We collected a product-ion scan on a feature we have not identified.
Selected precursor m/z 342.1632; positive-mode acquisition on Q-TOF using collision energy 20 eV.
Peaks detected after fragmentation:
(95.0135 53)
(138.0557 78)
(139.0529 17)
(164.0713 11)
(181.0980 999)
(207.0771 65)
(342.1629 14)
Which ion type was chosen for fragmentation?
[M+H]+
Monoisotopic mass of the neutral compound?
341.1551
Identify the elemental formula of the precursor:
C16H22F2N3O3+
Dominant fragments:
207.0771 C10H11N2O3+
Interpret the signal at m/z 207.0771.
C10H11N2O3+
Loss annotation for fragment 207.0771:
C6H11F2N
Write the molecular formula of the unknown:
C16H21F2N3O3
Double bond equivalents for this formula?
7
Functional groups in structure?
amide; urea; piperazine; furan
Putative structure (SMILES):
C(=O)(NC1CCC(F)(F)CC1)N1CCN(C(=O)c2ccco2)CC1
